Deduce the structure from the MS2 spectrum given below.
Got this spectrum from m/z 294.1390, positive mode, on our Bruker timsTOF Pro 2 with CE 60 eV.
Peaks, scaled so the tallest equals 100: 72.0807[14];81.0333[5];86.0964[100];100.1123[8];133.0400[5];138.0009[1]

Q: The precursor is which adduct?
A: [M+H]+
Q: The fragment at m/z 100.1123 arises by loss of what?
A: C7H6N4OS
Q: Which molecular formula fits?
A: C13H19N5OS
Q: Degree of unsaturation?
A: 7
Q: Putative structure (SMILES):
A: c1cc(O)ccc1-n1nnnc1SCCN(CC)CC
